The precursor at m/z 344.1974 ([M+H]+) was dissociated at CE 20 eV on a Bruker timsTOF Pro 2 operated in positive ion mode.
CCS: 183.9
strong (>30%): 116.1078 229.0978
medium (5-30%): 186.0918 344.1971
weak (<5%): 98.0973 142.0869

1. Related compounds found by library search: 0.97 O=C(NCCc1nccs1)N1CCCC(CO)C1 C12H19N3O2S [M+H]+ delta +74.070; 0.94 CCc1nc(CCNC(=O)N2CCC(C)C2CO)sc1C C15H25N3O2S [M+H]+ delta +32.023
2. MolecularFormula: C19H25N3O3
3. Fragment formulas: 229.0978 C13H13N2O2+; 186.0918 C12H12NO+; 116.1078 C6H14NO+
4. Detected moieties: alcohol, urea, benzene ring, piperidine
5. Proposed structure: Cc1ccc(-c2nc(CCNC(=O)N3CCCC(CO)C3)co2)cc1
